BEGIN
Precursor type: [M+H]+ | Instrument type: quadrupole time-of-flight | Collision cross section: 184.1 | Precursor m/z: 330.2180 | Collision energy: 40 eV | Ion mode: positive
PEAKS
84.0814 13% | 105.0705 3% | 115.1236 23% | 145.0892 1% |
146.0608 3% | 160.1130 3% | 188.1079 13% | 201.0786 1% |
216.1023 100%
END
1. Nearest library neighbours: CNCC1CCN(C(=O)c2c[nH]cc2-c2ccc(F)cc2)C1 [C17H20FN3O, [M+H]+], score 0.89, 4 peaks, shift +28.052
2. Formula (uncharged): C19H27N3O2
3. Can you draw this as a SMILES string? CNCC1CCN(C(=O)C2CCN(c3cc(C)cc(C)c3)C2=O)C1
